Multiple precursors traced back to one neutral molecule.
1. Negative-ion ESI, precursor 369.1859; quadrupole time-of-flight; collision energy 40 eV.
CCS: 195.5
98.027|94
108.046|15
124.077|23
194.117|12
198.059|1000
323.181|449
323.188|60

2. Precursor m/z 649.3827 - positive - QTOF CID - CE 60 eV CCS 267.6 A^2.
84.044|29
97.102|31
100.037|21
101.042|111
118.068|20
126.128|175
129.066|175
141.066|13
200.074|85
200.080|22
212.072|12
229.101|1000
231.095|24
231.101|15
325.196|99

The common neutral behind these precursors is 324.1877 from 369.1859 as [M+HCOO]-; 324.1877 from 649.3827 as [2M+H]+.
Formula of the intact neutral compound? C17H28N2O2S. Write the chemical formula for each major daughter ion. from the [M+HCOO]- precursor, 323.181 C17H27N2O2S-, 198.059 C9H12NO2S-. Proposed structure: C1CCCC(N2CC(C(=O)NC3CCSCC3)CC2=O)CC1.
